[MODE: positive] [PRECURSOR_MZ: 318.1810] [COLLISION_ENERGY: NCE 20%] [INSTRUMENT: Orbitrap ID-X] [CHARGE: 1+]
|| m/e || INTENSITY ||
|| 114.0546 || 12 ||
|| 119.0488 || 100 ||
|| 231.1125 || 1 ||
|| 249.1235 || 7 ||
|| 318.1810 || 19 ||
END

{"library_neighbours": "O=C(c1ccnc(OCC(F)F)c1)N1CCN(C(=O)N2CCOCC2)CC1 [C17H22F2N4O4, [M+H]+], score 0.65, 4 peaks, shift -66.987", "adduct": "[M+H]+", "neutral_mass": "317.1739", "formula": "C17H23N3O3", "precursor_ion": "C17H24N3O3+", "fragments": "119.0488 C8H7O+, 114.0546 C5H8NO2+", "rdbe": "8", "smiles": "Cc1ccc(C(=O)N2CCN(C(=O)N3CCOCC3)CC2)cc1"}
